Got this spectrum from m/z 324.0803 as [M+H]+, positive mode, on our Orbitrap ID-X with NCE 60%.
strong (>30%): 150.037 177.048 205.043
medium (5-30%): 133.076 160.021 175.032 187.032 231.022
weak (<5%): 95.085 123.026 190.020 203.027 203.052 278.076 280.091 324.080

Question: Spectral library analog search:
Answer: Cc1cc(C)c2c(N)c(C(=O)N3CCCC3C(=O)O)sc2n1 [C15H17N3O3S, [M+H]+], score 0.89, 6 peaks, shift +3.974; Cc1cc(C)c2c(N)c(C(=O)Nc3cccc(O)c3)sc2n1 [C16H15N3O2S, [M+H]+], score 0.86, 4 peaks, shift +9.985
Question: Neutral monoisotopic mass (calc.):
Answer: 323.0728
Question: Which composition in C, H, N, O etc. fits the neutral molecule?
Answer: C17H13N3O2S
Question: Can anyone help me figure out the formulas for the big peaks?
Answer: 280.091 C16H14N3S+, 231.022 C11H7N2O2S+
Question: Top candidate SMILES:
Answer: Cc1cc(C)c2c(n1)sc1c(=O)n(-c3ccccc3)c(=O)[nH]c12
